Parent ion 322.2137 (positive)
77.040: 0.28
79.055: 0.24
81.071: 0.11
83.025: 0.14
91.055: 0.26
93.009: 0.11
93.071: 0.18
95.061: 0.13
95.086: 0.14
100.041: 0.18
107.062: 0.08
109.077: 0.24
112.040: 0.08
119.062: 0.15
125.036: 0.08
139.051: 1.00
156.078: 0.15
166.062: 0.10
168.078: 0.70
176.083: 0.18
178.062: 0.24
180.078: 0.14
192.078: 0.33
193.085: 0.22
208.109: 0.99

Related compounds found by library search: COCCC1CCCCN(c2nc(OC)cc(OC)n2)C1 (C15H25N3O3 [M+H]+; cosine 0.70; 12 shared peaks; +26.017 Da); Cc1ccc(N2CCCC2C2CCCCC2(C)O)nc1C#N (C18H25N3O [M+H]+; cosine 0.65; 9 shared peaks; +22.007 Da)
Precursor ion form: [M+H]+
Possible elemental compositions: C14H28FN3O4 (+0.1 ppm), C17H27N3O3 (+3.7 ppm), C22H27NO (-8.8 ppm); 16 CHNOPSFCl formulas within 10 ppm
Identify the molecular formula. C17H27N3O3
Canonical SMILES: COc1cc(OC)nc(N2CCCC2C2CC(C)CCC2O)n1
Instrument: Bruker timsTOF Pro 2
Energy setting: 60 eV
